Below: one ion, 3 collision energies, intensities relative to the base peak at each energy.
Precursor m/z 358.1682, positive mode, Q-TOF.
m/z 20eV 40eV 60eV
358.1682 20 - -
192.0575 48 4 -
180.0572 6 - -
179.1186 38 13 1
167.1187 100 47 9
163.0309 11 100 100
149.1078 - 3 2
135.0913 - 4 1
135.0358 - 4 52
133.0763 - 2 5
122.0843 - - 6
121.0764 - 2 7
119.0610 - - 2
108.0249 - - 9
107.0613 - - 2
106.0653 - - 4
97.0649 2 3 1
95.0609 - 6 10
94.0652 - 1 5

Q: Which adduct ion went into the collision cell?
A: [M+H]+
Q: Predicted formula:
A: C18H20FN5O2
Q: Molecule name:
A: 6-fluoro-N-{[(2R,3S)-2-(1-methyl-1H-pyrazol-5-yl)oxan-3-yl]methyl}-1H-1,3-benzodiazole-4-carboxamide
Q: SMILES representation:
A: Cn1nccc1C1OCCCC1CNC(=O)c1cc(F)cc2[nH]cnc12
